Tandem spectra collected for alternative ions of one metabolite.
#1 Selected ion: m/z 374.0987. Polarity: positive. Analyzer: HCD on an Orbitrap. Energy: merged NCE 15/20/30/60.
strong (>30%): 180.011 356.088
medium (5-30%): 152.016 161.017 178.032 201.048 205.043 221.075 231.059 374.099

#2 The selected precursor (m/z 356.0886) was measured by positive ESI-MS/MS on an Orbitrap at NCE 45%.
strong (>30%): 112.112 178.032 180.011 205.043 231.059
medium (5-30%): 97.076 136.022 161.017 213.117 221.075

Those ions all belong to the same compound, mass 373.0914 from 374.0987 as [M+H]+; 373.0919 from 356.0886 as [M+H-H2O]+.
Which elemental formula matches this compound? C18H19N3O2S2
Interpreted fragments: from the [M+H]+ precursor, 356.088 C18H18N3OS2+, 231.059 C12H11N2OS+, 205.043 C10H9N2OS+, 178.032 C9H8NOS+, 161.017 C8H5N2S+
In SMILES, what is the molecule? O=C(c1nc2ccccc2s1)N1CCN(CC(O)c2cccs2)CC1
